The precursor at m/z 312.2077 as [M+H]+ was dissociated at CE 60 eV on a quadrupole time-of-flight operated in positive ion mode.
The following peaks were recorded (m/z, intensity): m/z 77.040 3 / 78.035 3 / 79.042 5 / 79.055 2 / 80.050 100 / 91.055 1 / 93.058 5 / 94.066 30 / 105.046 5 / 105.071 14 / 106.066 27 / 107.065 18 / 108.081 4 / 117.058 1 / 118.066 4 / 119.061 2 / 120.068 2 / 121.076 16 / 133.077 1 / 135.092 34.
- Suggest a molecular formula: C19H25N3O
- Structure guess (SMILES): Cc1cccc(C(C)CNC(=O)N(C)C(C)c2ccncc2)c1
